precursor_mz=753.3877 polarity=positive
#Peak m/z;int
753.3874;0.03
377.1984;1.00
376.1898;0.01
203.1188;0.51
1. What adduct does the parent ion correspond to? [2M+H]+
2. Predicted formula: C22H24N4O2
3. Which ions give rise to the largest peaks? 377.1984 C22H25N4O2+; 203.1188 C12H15N2O+
4. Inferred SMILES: CC(=O)N1CCc2cc(NC(C)c3nnc(-c4ccc(C)c(C)c4)o3)ccc21
5. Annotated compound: 1-[5-({1-[5-(3,4-dimethylphenyl)-1,3,4-oxadiazol-2-yl]ethyl}amino)-2,3-dihydro-1H-indol-1-yl]ethan-1-one
6. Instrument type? Bruker timsTOF Pro 2
7. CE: 20 eV
8. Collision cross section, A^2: 278.9
